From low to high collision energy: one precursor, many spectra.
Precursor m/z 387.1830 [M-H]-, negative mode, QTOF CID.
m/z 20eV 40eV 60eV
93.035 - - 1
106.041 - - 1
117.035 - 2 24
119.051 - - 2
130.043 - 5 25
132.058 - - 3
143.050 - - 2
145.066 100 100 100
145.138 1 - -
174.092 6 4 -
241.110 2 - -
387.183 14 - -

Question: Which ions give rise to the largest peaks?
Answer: 145.066 C10H9O-, 117.035 C8H5O-
Question: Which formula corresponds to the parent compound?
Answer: C23H24N4O2
Question: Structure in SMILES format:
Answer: CC(NC(=O)N1CC=C(c2ccc(O)cc2)CC1)c1ccccc1-n1cccn1
